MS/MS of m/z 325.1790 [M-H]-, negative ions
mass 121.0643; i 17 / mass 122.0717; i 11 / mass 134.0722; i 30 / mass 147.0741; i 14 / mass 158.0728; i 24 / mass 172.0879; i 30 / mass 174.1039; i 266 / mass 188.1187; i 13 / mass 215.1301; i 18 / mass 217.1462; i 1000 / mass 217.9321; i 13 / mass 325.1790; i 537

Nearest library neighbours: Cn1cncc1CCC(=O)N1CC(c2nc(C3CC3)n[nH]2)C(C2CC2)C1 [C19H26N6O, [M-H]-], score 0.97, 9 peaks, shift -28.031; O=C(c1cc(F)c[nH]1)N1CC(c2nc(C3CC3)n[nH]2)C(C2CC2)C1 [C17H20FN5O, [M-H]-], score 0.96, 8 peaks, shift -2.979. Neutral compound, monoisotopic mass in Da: 326.1855. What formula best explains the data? C17H22N6O. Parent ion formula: C17H21N6O-. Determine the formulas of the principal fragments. 217.1462 C12H17N4-; 174.1039 C10H12N3-; 134.0722 C7H8N3-. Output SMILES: C(=O)(Cn1ccnc1)N1CC(c2nc(C3CC3)n[nH]2)C(C2CC2)C1. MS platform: Bruker timsTOF Pro 2. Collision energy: stepped 20/40/60 eV. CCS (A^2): 187.0.
